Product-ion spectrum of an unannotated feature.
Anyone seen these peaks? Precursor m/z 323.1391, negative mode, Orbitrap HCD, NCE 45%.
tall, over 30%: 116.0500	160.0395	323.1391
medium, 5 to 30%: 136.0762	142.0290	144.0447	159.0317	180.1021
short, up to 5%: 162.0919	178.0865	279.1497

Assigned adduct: [M-H]-. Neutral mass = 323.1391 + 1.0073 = 324.1464 Da.
Against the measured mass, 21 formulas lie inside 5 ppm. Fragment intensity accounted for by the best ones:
C13H21N6O2P 0.0 ppm, 99%
C12H17FN8O2 +1.6 ppm, 99%
C19H20N2O3 -3.1 ppm, 99%
Equal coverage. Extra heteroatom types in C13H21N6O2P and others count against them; C19H20N2O3 stands (-3.1 ppm, RDBE 11).
Consistent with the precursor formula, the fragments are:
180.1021 C10H14NO2-, loss of C9H5NO
160.0395 C9H6NO2-, loss of C10H13NO
159.0317 C9H5NO2-, loss of C10H14NO
144.0447 C9H6NO-, loss of C10H13NO2
142.0290 C9H4NO-, loss of C10H15NO2
136.0762 C8H10NO-, loss of C11H9NO2
116.0500 C8H6N-, loss of C11H13NO3
Rough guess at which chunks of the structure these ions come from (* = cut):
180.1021 *OC1CC2CC3CC(C1)N2CC3=O
160.0395 *OC(=O)c1c[nH]c2ccccc12
159.0317 *OC(=O)c1c[nH]c2ccccc12
144.0447 *C(=O)c1c[nH]c2ccccc12
Structural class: Indoles and derivatives / Indolecarboxylic acids and derivatives
Our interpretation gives dolasetron (C19H20N2O3): O=C(OC1CC2CC3CC(C1)N2CC3=O)c1c[nH]c2ccccc12
